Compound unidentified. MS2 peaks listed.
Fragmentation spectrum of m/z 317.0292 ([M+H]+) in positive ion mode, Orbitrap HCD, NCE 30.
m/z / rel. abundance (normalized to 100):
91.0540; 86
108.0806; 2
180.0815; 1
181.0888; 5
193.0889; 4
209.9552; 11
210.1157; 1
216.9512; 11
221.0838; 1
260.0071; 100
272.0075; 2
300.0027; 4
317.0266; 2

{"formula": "C15H13BrN2O", "smiles": "O=C1CNC(c2ccccc2)c2cc(Br)ccc2N1"}
